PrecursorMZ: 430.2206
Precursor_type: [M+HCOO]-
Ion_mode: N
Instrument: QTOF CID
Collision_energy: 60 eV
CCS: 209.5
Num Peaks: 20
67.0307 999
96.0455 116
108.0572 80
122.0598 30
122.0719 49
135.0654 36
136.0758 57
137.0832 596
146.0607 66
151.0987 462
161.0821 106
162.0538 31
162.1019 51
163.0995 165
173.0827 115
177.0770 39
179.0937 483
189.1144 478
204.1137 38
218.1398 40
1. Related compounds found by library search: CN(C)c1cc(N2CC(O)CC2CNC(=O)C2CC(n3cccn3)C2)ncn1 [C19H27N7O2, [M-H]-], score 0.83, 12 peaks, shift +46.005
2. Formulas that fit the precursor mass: C19H27N7O2 (-0.6 ppm), C19H35N3OS2 (+0.6 ppm), C18H32ClN5O2 (-5.3 ppm), C14H33FN5O4P (-7.8 ppm); 47 CHNOPSFCl formulas within 10 ppm
3. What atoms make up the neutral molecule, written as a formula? C19H27N7O2
4. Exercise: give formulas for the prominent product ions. 179.0937 C8H11N4O-; 137.0832 C6H9N4-; 67.0307 C3H3N2-
5. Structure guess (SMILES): CN(C)c1cc(N2CC(O)CC2CNC(=O)C2CC(n3ccnc3)C2)ncn1
